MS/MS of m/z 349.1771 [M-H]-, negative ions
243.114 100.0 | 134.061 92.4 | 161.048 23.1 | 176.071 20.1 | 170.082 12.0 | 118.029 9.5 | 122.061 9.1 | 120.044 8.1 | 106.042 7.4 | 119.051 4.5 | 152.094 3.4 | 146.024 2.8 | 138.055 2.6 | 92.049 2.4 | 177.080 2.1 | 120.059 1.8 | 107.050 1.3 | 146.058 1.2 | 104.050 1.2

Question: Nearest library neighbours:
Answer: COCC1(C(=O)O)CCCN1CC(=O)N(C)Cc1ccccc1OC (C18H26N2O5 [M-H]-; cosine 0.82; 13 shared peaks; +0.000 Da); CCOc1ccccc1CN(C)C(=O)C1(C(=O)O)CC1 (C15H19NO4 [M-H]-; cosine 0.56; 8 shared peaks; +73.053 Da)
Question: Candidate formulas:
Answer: C18H26N2O5 (+0.6 ppm), C21H25F3O (-3.9 ppm), C16H31O6P (-4.1 ppm), C19H27FN2OS (+4.5 ppm), C8H25ClF2N10O (-7.3 ppm); 43 CHNOPSFCl formulas within 10 ppm
Question: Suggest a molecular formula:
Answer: C18H26N2O5
Question: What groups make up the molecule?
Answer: carboxylic acid; amide; methoxy; tertiary amine; benzene ring; pyrrolidine
Question: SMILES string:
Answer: COCC1(C(=O)O)CCCN1CC(=O)N(C)Cc1ccc(OC)cc1
Question: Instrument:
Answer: Bruker timsTOF Pro 2
Question: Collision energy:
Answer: 40 eV
Question: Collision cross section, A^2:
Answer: 187.2
